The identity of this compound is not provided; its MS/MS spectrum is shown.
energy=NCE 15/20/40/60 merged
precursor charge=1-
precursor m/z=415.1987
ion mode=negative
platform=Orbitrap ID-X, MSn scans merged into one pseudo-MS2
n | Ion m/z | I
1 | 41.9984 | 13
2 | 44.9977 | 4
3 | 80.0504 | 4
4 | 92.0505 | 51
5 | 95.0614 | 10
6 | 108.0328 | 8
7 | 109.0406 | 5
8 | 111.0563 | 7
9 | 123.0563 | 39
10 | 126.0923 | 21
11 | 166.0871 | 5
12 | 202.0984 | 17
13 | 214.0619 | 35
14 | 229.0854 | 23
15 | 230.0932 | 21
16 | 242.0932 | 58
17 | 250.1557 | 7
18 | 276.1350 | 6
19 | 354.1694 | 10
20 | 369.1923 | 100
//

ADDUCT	[M+HCOO]-
FORMULA	C20H26N4O3
SMILES	Cc1c(NC(=O)CNC(=O)C2CCCCC2)c(=O)n(-c2ccccc2)n1C
